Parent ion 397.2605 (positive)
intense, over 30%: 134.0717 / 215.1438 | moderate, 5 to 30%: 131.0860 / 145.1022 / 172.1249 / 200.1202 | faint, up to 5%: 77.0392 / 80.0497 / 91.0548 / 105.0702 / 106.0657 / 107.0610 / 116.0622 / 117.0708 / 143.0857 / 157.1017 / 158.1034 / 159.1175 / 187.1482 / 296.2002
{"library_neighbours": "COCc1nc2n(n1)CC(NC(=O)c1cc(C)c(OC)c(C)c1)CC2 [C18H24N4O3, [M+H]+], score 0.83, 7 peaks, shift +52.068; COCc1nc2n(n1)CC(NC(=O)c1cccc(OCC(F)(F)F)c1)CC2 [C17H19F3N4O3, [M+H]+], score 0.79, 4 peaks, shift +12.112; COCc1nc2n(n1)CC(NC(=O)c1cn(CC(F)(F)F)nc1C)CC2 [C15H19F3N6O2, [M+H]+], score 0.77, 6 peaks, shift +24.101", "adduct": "[M+H]+", "neutral_mass": "396.2525", "candidate_formulas": "C23H32N4O2 (+1.8 ppm), C18H33ClN8 (+3.9 ppm), C18H32F4N4O (+5.0 ppm), C18H38FN2O4P (-5.3 ppm); 43 CHNOPSFCl formulas within 10 ppm", "formula": "C23H32N4O2", "precursor_ion": "C23H33N4O2+", "diagnostic_ions": "77.0392 = phenyl", "smiles": "COCc1nc2n(n1)CC(NC(=O)c1ccc3c(c1)C(C)(C)CCC3(C)C)CC2", "instrument": "Bruker timsTOF Pro 2", "collision_energy": "60 eV", "ccs": "211.3"}
